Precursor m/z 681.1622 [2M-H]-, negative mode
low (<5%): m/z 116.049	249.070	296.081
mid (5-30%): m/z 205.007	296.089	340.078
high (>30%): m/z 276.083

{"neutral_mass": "341.0846", "formula": "C14H16FN3O4S", "smiles": "CC(C)c1nn(C)cc1NS(=O)(=O)c1cccc(C(=O)O)c1F", "instrument": "Bruker timsTOF Pro 2", "collision_energy": "40 eV", "ccs": "250.7"}
